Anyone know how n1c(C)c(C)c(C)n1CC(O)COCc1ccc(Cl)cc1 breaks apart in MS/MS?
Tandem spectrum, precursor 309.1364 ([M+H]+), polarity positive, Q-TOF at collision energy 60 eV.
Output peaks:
125.0157 = 1000 (C7H6Cl+) / 123.0921 = 20 (C7H11N2+) / 98.9996 = 141 / 90.0460 = 109 (C7H6+)
89.0386 = 306 (C7H5+)
Collision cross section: 170.0
